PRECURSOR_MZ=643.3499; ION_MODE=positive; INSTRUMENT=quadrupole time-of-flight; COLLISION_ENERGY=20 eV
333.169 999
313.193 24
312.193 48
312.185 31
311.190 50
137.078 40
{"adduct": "[2M+Na]+", "formula": "C18H22N4O"}
